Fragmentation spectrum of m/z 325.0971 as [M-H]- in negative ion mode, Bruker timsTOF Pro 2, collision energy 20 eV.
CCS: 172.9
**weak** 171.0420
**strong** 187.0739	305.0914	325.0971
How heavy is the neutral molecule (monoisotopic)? 326.1042. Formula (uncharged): C16H14F4N2O. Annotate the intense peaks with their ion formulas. 305.0914 C16H12F3N2O-; 187.0739 C10H10F3-; 171.0420 C9H6F3-. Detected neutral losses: FH (hydrogen fluoride) to 305.0914. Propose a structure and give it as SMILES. CCC(C(=O)Nc1ccncc1F)c1cccc(C(F)(F)F)c1. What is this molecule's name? N-(3-fluoropyridin-4-yl)-2-[3-(trifluoromethyl)phenyl]butanamide.
